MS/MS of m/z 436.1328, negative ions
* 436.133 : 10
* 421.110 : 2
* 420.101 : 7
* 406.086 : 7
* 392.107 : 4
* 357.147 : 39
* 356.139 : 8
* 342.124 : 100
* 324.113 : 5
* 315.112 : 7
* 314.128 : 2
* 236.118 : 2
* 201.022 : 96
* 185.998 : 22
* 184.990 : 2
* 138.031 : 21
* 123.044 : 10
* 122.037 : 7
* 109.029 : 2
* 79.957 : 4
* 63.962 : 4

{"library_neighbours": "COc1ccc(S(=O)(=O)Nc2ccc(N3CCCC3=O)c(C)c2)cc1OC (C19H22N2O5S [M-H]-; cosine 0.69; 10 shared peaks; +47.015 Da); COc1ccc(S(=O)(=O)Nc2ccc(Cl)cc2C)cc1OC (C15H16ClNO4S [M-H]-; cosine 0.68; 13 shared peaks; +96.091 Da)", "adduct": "[M-H]-", "formula": "C23H23N3O4S", "fragments": "420.101 C22H18N3O4S-; 406.086 C21H16N3O4S-; 201.022 C8H9O4S-; 123.044 C7H7O2-; 63.962 O2S-", "smiles": "COc1ccc(S(=O)(=O)Nc2cc(-c3cn4ccc(C)cc4n3)ccc2C)cc1OC", "name": "3,4-DIMETHOXY-N-(2-METHYL-5-{7-METHYLIMIDAZO[1,2-A]PYRIDIN-2-YL}PHENYL)BENZENE-1-SULFONAMIDE", "instrument": "Orbitrap ID-X", "collision_energy": "NCE 45%"}
